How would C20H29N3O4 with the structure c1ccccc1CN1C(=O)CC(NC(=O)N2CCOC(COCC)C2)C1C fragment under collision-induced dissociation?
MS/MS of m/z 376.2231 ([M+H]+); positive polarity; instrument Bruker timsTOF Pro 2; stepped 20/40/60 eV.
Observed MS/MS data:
376.224 | 38;
189.116 | 17;
188.107 | 96;
172.097 | 7;
146.118 | 30;
128.071 | 6;
110.060 | 10;
91.055 | 100
Ion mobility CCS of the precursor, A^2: 191.8
